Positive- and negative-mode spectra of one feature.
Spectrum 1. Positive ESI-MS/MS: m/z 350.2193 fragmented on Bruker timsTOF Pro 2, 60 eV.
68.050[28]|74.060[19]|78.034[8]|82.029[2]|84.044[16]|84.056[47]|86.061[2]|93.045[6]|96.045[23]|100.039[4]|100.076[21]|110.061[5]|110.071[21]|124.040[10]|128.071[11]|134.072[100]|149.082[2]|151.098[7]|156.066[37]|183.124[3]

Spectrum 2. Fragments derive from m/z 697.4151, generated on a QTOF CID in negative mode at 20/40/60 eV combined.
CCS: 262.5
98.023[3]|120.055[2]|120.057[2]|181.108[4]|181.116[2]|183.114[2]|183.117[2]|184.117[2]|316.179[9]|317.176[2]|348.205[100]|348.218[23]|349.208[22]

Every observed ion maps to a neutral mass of 349.2120 from 350.2193 as [M+H]+, 349.2112 from 697.4151 as [2M-H]-.
Question: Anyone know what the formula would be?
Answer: C17H27N5O3
Question: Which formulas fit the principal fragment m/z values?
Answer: from the [2M-H]- precursor, 348.205 C17H26N5O3-; 316.179 C16H22N5O2-; 98.023 C4H4NO2-
Question: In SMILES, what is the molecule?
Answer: COC1CC(c2nc(C)n[nH]2)N(C(=O)C2CC(=O)N(C(C)(C)C)C2)C1
